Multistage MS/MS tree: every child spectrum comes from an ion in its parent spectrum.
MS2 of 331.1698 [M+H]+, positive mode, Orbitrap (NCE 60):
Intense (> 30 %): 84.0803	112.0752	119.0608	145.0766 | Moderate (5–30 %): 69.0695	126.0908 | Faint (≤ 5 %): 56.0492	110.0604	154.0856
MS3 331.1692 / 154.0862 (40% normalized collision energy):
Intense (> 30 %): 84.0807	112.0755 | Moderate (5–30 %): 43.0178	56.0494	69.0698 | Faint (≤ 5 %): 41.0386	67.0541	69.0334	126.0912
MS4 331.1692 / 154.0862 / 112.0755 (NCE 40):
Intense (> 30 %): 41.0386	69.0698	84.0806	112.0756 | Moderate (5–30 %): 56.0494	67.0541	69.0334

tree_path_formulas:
C15H27N2O4S+, minus C7H15NO2S gives C8H12NO2+, minus C2H2O gives C6H10NO+
Chemical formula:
C15H26N2O4S
Which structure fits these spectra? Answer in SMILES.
CC(=O)N1CCCC(C(=O)N2CCC(C)(C)S(=O)(=O)CC2)C1
